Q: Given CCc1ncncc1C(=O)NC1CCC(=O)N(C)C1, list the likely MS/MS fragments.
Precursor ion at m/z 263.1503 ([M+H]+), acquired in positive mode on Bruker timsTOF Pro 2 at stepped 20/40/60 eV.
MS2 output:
M/Z	Relative intensity	annotation
71.0489	3.3	C4H7O+
79.0291	6.3	C4H3N2+
80.0496	18.5	C5H6N+
99.0441	8.4
107.0607	30.4	C6H7N2+
112.0759	8.2	C6H10NO+
129.1028	3.6	C6H13N2O+
130.0864	16.9
135.0558	100.0	C7H7N2O+
232.1084	26.3	C12H14N3O2+
245.1393	3.4	C13H17N4O+
263.1506	43.8	C13H19N4O2+
Collision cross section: 163.9
